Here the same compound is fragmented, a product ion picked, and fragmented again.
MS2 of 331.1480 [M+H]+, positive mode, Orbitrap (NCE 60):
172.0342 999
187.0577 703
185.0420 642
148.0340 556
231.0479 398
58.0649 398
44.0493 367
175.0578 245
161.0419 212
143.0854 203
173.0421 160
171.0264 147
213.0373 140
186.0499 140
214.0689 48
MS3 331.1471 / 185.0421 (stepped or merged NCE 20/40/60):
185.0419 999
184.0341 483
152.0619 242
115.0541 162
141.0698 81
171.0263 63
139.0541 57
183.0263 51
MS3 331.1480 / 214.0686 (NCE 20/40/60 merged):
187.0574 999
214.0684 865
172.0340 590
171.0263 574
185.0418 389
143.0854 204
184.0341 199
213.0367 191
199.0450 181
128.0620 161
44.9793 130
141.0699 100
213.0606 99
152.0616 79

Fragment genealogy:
C18H23N2O2S+, minus C6H14N2O2 gives C12H9S+
C18H23N2O2S+, minus C5H11NO2 gives C13H12NS+
Proposed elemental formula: C18H22N2O2S. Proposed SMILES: CCOC(=O)C(C#N)(CCN(C)C)c1csc2ccc(C)cc12.
